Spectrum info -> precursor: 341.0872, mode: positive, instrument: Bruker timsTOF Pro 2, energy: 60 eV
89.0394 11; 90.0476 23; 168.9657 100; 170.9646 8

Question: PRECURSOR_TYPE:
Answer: [M+H]+
Question: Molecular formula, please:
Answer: C15H21BrN2O2
Question: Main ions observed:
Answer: 168.9657 C7H6Br+, 90.0476 C7H6+, 89.0394 C7H5+
Question: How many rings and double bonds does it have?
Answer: 6
Question: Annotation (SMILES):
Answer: CNC(=O)CN(Cc1cccc(Br)c1)C1CCOCC1
